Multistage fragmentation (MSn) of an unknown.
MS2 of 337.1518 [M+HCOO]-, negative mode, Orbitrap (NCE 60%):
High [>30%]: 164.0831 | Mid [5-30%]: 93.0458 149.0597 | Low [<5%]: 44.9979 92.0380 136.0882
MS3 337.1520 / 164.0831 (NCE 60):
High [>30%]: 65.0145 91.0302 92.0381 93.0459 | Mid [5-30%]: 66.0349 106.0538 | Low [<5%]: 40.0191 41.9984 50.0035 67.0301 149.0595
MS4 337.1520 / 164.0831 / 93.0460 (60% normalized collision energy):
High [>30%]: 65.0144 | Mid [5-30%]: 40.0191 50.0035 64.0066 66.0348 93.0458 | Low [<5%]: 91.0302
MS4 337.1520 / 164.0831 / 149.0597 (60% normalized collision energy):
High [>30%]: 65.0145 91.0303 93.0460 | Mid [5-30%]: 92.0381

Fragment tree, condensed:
C15H21N4O5-, minus C7H11NO4 gives C8H10N3O-, minus C3H5NO gives C5H5N2-
C15H21N4O5-, minus C7H11NO4 gives C8H10N3O-, minus CH3 gives C7H7N3O-
1. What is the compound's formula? C14H20N4O3
2. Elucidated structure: c1cnc(C(=O)N(C)C)cc1NC(=O)NC1(C)CCOC1
